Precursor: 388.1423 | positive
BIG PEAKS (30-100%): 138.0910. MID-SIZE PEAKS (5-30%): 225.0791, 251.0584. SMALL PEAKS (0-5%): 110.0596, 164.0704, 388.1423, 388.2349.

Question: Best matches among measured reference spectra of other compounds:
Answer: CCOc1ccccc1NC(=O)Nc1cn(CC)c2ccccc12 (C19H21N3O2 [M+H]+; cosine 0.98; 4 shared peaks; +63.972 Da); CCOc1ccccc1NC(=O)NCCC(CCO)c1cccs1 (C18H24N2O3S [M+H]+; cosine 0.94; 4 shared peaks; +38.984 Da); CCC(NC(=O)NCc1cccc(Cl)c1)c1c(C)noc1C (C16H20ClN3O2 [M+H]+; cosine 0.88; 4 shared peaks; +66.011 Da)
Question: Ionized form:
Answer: [M+H]+
Question: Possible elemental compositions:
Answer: C20H22ClN3O3 (+0.1 ppm), C14H25F3N3O2PS (-1.8 ppm), C16H20F3N5OS (+2.5 ppm), C17H23ClFN3O4 (-2.8 ppm), C21H17N5O3 (+4.9 ppm); 53 CHNOPSFCl formulas within 5 ppm
Question: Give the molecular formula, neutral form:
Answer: C20H22ClN3O3
Question: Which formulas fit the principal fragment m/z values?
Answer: 251.0584 C12H12ClN2O2+, 225.0791 C11H14ClN2O+, 138.0910 C8H12NO+, 110.0596 C6H8NO+
Question: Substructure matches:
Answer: lactam; urea; benzene ring; aryl chloride
Question: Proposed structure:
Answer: CCOc1ccccc1NC(=O)NCC1CC(=O)N(c2ccc(Cl)cc2)C1
Question: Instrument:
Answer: Orbitrap ID-X
Question: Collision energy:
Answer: NCE 20
